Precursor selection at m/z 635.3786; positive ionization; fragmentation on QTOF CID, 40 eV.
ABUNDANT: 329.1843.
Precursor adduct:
[2M+Na]+
Composition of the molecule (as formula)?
C17H26N2O3
